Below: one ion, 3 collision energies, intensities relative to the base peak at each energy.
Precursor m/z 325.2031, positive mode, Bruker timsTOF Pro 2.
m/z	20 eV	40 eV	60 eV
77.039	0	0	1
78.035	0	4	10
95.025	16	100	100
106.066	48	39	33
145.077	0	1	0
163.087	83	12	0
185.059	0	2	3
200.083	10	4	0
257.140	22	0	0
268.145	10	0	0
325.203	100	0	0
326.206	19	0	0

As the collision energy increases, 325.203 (C19H25N4O+) gives way to 95.025 (C4H3N2O+) as the dominant ion.
What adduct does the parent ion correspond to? [M+H]+
Can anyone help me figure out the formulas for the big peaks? 257.140 C14H17N4O+; 200.083 C11H10N3O+; 163.087 C9H11N2O+; 106.066 C7H8N+; 95.025 C4H3N2O+; 78.035 C5H4N+
Write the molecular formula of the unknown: C19H24N4O
Proper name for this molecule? 1-cyclopentyl-N-cyclopropyl-N-[1-(pyridin-2-yl)ethyl]-1H-pyrazole-5-carboxamide
Give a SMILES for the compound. c1(C(=O)N(C2CC2)C(C)c2ccccn2)ccnn1C1CCCC1
